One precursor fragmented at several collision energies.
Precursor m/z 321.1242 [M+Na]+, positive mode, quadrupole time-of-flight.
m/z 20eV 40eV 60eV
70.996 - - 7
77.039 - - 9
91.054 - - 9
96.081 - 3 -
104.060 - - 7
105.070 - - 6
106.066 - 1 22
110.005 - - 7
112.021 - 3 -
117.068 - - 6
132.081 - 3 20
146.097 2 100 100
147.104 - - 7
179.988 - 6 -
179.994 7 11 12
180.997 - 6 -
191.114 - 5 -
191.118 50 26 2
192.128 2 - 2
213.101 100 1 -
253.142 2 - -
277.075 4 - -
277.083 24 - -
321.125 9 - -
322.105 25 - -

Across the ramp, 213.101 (C11H14N2NaO+) is the base peak at the low end and 146.097 (C10H12N+) at the high end.
Which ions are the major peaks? 213.101 C11H14N2NaO+, 191.118 C11H15N2O+, 146.097 C10H12N+, 132.081 C9H10N+, 106.066 C7H8N+
What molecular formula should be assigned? C14H22N2O3S
Tentative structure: C(CC)(Nc1ccc(CS(=O)(=O)C(C)C)cc1)C(N)=O
